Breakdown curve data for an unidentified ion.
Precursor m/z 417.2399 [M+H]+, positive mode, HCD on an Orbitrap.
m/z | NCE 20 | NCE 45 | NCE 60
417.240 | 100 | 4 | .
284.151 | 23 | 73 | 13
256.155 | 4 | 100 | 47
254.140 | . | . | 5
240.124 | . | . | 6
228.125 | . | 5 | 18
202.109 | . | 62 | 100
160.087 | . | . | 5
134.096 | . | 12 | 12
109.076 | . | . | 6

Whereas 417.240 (C24H29N6O+) is the most intense fragment under gentle conditions, 202.109 (C10H12N5+) prevails under harsh ones.
Formula	C24H28N6O
Smiles	Cc1cc(C)n(-c2ccnc(N3CCC(C(=O)N4CCc5ccccc5C4)CC3)n2)n1
Name	2-{1-[4-(3,5-DIMETHYL-1H-PYRAZOL-1-YL)PYRIMIDIN-2-YL]PIPERIDINE-4-CARBONYL}-1,2,3,4-TETRAHYDROISOQUINOLINE
